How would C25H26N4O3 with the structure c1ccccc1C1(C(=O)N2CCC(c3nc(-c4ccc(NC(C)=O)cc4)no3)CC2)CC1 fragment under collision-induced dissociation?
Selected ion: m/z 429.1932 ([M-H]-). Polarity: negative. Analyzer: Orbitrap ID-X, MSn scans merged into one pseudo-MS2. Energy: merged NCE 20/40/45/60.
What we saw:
strong (>30%): 158.036 [C8H4N3O-]
medium (5-30%): 173.059 [C9H7N3O-] 429.192 [C25H25N4O3-] 130.041 [C7H4N3-]
